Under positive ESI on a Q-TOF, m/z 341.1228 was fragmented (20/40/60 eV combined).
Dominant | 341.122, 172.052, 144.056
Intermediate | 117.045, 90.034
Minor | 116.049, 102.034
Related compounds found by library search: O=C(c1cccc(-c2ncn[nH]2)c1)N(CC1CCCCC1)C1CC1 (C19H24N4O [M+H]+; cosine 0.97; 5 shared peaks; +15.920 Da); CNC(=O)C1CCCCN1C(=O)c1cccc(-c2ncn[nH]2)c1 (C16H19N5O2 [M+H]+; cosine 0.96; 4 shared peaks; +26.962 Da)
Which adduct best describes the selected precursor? [M+H]+
Exact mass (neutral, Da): 340.1147
Based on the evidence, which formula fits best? C15H15F3N4O2
Parent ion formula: C15H16F3N4O2+
Can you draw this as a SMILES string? c1ccc(-c2ncn[nH]2)cc1C(=O)N1CCCC(O)(C(F)(F)F)C1
